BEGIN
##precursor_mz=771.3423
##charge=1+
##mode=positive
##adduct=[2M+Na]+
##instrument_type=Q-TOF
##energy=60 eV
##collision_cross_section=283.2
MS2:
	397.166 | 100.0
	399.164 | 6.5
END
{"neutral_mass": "374.1761", "formula": "C21H27ClN2O2"}
